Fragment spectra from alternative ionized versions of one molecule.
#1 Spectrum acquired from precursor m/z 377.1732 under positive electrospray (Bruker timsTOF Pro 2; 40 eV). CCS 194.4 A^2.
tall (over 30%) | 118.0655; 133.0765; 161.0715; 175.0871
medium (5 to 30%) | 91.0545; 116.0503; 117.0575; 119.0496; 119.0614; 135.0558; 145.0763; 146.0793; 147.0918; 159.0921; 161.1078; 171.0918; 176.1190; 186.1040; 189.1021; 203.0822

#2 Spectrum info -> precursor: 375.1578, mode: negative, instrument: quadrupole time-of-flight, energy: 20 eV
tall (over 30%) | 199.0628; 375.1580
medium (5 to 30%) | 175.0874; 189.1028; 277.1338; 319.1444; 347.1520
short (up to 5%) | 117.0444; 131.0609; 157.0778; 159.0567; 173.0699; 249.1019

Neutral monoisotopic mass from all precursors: 376.1659 from 377.1732 as [M+H]+, 376.1651 from 375.1578 as [M-H]-.
Chemical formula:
C20H20N6O2
Key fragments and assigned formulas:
from the [M+H]+ precursor, 175.0871 C10H11N2O+, 161.0715 C9H9N2O+, 145.0763 C9H9N2+, 133.0765 C8H9N2+, 118.0655 C8H8N+
Proposed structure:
O=C1Nc2ccccc2N(C(=O)Cn2nnc(-c3ccccc3C)n2)C1(C)C
